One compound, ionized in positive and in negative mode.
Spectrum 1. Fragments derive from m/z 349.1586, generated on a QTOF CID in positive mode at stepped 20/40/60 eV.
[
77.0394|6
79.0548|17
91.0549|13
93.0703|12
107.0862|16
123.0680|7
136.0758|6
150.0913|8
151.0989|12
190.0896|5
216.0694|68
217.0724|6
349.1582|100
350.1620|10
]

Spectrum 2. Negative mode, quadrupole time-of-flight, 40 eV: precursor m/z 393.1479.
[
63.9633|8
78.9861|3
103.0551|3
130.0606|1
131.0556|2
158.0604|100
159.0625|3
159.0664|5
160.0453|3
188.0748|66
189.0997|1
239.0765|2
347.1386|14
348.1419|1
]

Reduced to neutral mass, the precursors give 348.1513 from 349.1586 as [M+H]+; 348.1497 from 393.1479 as [M+HCOO]-.
{"formula": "C18H24N2O3S", "fragments": "from the [M+H]+ precursor, 216.0694 C9H14NO3S+, 107.0862 C8H11+, 93.0703 C7H9+, 91.0549 C7H7+, 79.0548 C6H7+", "smiles": "C=C(CNC(=O)N1CCCC2(CCS(=O)(=O)C2)C1)c1ccccc1"}
